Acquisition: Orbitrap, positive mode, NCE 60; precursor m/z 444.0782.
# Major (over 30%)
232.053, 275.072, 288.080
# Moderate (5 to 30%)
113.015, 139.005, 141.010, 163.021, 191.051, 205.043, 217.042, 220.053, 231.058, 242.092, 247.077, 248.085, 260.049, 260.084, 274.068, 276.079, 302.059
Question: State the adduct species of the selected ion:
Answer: [M+H]+
Question: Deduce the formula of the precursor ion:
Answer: C21H19ClN3O4S+
Question: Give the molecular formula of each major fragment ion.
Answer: 288.080 C14H14N3O2S+, 260.084 C13H14N3OS+, 232.053 C11H10N3OS+
Question: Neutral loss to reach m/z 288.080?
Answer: C7H5ClO2
Question: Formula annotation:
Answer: C21H18ClN3O4S
Question: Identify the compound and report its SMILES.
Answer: Cc1sc(NC(=O)COc2ccc(Cl)cc2)nc1-c1ccc2c(c1)NC(=O)C(C)O2
